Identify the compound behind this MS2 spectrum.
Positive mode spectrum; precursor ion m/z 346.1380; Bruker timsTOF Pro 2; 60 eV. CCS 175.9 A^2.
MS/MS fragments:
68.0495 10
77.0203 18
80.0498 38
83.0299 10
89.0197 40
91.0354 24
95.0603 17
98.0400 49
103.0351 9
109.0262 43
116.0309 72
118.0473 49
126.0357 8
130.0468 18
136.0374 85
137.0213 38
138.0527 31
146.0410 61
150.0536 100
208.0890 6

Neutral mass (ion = [M+H]+): 346.1380 - 1.0073 = 345.1307 Da.
Of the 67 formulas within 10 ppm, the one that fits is C15H18F3N3O3 (+2.0 ppm, RDBE 7).
How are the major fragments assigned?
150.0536 C6H7F3N+, loss of C9H12N2O3
146.0410 C6H6F2NO+, loss of C9H13FN2O2
138.0527 C5H7F3N+, loss of C10H12N2O3
136.0374 C5H5F3N+, loss of C10H14N2O3
118.0473 C5H6F2N+, loss of C10H13FN2O3
116.0309 C5H4F2N+, loss of C10H15FN2O3
109.0262 C4H4F3+, loss of C11H15N3O3
89.0197 C4H3F2+, loss of C11H16FN3O3
80.0498 C5H6N+, loss of C10H13F3N2O3
Record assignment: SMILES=C=CCOCC(=O)N1CCC(c2nc(C3CC3)no2)(C(F)(F)F)C1; formula=C15H18F3N3O3
